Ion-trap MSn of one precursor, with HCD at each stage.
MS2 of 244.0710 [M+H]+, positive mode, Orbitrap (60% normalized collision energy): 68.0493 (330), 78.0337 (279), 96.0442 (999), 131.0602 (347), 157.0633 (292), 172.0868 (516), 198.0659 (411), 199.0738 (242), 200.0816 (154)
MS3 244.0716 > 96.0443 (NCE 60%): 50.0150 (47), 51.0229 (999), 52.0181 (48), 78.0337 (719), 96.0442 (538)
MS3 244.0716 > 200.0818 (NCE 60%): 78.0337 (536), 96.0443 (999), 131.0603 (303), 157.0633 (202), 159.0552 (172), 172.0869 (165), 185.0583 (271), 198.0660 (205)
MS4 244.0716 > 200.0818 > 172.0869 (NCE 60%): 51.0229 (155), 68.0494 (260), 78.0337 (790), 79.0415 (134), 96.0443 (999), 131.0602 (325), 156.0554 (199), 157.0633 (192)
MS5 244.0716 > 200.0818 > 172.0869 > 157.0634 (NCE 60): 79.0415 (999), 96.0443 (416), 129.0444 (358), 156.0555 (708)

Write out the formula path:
C12H10N3O3+ -(CO2)-> C11H10N3O+ -(CO)-> C10H10N3+ -(CH3)-> C9H7N3+
So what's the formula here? C12H9N3O3
Candidate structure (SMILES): Cn1c(C(=O)O)cc2c(=O)n3ccccc3nc21
